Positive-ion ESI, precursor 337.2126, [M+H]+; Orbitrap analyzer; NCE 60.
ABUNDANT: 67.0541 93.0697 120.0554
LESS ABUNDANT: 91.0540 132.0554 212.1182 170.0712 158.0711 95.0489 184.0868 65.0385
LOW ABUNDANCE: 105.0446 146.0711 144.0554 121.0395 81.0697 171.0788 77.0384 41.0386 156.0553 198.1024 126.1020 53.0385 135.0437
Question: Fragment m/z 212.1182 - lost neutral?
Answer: C6H11N3
Question: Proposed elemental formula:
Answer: C19H24N6
Question: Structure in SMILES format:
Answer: CC(C)(C)c1cn(C2CC3CCC(C2)N3c2cccc(C#N)n2)nn1
